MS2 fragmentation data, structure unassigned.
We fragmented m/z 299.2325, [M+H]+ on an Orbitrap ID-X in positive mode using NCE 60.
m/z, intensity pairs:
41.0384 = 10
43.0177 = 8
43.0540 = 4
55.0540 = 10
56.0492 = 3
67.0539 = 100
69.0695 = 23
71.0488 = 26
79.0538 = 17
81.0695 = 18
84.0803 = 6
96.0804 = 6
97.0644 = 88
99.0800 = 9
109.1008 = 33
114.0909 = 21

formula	C16H30N2O3
smiles	CCC1(CC)C(NC(=O)C(N)C2CCOCC2)CC1OC
